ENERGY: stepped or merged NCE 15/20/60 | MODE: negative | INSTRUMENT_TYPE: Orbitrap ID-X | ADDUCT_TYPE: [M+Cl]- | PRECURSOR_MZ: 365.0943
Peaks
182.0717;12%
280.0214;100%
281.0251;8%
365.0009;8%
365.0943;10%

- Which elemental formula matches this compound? C17H19ClN4O
- Top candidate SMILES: Clc1ccc(C2CC2C(=O)NC2CCc3c(nnn3C)C2)cc1
